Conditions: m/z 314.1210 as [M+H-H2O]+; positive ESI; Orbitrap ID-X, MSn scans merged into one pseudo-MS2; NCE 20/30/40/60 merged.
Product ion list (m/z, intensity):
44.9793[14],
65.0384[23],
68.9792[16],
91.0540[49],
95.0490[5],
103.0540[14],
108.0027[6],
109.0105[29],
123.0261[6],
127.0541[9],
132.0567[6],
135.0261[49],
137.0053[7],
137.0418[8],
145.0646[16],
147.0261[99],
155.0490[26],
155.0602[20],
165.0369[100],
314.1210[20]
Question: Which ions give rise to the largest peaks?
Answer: 165.0369 C9H9OS+; 147.0261 C9H7S+; 135.0261 C8H7S+; 109.0105 C6H5S+; 103.0540 C8H7+; 91.0540 C7H7+; 65.0384 C5H5+; 44.9793 CHS+
Question: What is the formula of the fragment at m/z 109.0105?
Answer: C6H5S+
Question: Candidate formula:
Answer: C18H21NO3S
Question: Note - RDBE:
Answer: 9
Question: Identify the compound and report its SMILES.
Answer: CCSc1ccccc1C(=O)NCC1(O)CCCc2occc21
